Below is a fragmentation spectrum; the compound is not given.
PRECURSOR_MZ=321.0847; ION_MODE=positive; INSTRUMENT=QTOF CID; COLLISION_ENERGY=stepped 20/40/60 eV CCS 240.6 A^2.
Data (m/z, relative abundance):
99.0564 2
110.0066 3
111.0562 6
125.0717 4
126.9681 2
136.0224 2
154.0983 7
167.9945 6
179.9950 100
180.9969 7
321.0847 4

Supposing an [M+H]+ ion, M works out to 321.0847 - 1.0073 = 320.0774 Da.
81 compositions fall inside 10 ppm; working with C14H16N4OS2 (+2.7 ppm; RDBE 9).
Given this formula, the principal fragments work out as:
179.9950 C8H6NS2+, loss of C6H11N3O
167.9945 C7H6NS2+, loss of C7H11N3O
154.0983 C7H12N3O+, loss of C7H5NS2
125.0717 C6H9N2O+, loss of C8H8N2S2
111.0562 C5H7N2O+, loss of C9H10N2S2
Annotated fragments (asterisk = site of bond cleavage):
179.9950 *Cc1cnc(-c2cccs2)s1
167.9945 *c1cnc(-c2cccs2)s1
154.0983 *CN1CCN2C(=O)NCC2C1
125.0717 *CCN1C(=O)NCC1C*
Taken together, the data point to 7-{[2-(thiophen-2-yl)-1,3-thiazol-5-yl]methyl}-octahydroimidazo[1,5-a]pyrazin-3-one (C14H16N4OS2; O=C1NCC2CN(Cc3cnc(-c4cccs4)s3)CCN12).
